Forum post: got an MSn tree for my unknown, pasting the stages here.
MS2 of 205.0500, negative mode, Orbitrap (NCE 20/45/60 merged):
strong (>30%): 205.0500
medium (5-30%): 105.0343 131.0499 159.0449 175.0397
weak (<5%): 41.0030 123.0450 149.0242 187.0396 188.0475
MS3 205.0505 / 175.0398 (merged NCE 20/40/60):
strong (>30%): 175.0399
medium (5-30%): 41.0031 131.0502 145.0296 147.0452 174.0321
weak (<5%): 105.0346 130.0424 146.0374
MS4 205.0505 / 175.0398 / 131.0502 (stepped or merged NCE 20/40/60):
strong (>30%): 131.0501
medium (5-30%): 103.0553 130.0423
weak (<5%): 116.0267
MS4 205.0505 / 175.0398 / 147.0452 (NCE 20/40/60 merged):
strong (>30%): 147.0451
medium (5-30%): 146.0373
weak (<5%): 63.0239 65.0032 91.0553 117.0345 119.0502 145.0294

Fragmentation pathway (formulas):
C11H9O4-, minus CH2O gives C10H7O3-, minus CO2 gives C9H7O-
C11H9O4-, minus CH2O gives C10H7O3-, minus CO gives C9H7O2-
- What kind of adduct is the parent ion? [M-H]-
- What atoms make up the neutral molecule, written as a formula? C11H10O4
- Give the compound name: 7-Hydroxy-3-(hydroxymethyl)-5-methylisochromen-1-one
- Structure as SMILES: Cc1cc(O)cc2c(=O)oc(CO)cc12
